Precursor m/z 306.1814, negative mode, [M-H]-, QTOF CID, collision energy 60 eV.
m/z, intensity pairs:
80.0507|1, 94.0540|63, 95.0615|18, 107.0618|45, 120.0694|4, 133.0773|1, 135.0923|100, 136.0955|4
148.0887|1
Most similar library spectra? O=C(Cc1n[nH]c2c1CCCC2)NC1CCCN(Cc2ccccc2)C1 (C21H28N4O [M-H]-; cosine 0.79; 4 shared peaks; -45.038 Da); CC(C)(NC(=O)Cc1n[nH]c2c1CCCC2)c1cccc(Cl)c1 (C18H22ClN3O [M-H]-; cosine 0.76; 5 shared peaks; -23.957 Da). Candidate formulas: C11H26ClN7O (-0.2 ppm), C9H22FN9O2 (+2.0 ppm), C16H25N3O3 (-3.0 ppm), C13H26FN3O4 (-6.7 ppm); 15 CHNOPSFCl formulas within 10 ppm. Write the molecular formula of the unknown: C16H25N3O3. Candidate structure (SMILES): O=C(NCC(CC)(CC)C(=O)O)C1CCc2cnc(C)n2C1.
